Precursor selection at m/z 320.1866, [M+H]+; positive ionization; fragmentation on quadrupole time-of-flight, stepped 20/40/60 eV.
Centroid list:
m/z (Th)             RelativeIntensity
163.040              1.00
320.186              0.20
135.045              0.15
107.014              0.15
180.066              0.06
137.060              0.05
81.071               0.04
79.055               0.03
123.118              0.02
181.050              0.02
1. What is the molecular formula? C18H25NO4
2. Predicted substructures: amide; alcohol; benzene ring
3. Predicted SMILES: O=C(NC(CCO)C1CCCCC1)c1ccc2c(c1)OCCO2
